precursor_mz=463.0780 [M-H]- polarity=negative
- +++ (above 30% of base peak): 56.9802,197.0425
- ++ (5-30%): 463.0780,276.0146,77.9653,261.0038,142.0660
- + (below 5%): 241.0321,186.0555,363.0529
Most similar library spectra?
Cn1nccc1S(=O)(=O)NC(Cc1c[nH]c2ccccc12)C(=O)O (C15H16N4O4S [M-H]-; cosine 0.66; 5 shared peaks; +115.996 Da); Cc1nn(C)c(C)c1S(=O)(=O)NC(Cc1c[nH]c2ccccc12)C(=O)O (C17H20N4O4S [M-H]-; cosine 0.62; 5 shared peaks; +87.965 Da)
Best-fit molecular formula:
C24H20N2O4S2
Main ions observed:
276.0146 C13H10NO2S2-, 261.0038 C13H9O2S2-, 142.0660 C10H8N-, 77.9653 NO2S-
Ontology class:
Organic acids and derivatives > Carboxylic acids and derivatives > Amino acids, peptides, and analogues
2D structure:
Cc1ccc(C#Cc2ccc(S(=O)(=O)NC(Cc3c[nH]c4ccccc34)C(=O)O)s2)cc1
Which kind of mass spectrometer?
Orbitrap ID-X, MSn scans merged into one pseudo-MS2
Energy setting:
stepped or merged NCE 20/30/40/60
